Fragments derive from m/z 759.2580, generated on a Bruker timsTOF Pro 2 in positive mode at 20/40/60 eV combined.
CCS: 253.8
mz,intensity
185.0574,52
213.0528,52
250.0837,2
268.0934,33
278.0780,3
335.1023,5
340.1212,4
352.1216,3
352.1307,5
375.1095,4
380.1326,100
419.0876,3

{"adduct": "[2M+H]+", "neutral_mass": "379.1256", "formula": "C17H16F3N5O2", "fragments": "380.1326 C17H17F3N5O2+, 185.0574 C10H8F3+", "groups": "amide, benzene ring, trifluoromethyl", "smiles": "NC(=O)c1cn(C2CN(C(=O)C3(c4cccc(C(F)(F)F)c4)CC3)C2)nn1", "name": "1-(1-{1-[3-(trifluoromethyl)phenyl]cyclopropanecarbonyl}azetidin-3-yl)-1H-1,2,3-triazole-4-carboxamide"}
